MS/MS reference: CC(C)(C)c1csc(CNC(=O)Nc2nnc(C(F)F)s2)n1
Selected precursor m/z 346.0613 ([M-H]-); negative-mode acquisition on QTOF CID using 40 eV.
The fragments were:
high, >30%: 149.9940 [C3H2F2N3S-] | mid, 5-30%: 72.9863, 129.9875 [C3HFN3S-] | low, <5%: 81.9755 [C3NS-], 237.0827
CCS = 186.2
